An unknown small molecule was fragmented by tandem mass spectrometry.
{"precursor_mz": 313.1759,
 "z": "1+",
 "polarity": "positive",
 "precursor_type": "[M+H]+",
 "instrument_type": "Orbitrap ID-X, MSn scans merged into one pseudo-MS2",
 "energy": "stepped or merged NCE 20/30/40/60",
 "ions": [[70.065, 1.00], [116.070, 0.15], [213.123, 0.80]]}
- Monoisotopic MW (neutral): 312.1685
- Which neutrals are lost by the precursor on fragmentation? C5H8O2 (a Boc group, as isobutene + CO2) to 213.123
- Proposed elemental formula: C15H24N2O5
- Molecular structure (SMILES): C1CCC(C(=O)O)N1C(=O)C1CCCN1C(=O)OC(C)(C)C
- Known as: Boc-Pro-Pro-OH
